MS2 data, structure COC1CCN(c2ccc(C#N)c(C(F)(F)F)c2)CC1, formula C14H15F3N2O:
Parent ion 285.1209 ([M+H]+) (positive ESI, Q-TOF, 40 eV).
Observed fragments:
strong (>30%): 199.048 [C9H6F3N2+]
medium (5-30%): 152.032 179.042 [C9H5F2N2+] 197.032 [C9H4F3N2+] 207.074 225.064 [C11H8F3N2+] 233.089 [C13H11F2N2+] 253.096 [C13H12F3N2+]
Ion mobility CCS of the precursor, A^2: 164.2
